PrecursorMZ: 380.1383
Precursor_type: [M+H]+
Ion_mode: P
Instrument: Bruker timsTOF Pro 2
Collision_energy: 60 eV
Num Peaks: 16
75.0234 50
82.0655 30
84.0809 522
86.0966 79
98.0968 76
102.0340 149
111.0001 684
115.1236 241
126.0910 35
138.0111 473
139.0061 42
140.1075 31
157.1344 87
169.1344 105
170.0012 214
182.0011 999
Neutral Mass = 379.1299
Precursor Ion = C18H23ClN3O4+
Fragments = 182.0011 C8H5ClNO2+, 170.0012 C7H5ClNO2+, 169.1344 C9H17N2O+, 157.1344 C8H17N2O+, 138.0111 C7H5ClN+, 115.1236 C6H15N2+, 102.0340 C7H4N+, 84.0809 C5H10N+
Formula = C18H22ClN3O4
Rdbe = 9
Groups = amide, benzene ring, pyrrolidine, aryl chloride
Smiles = CC(=O)N1CCC(CN(C)C(=O)CCn2c(=O)oc3cc(Cl)ccc32)C1
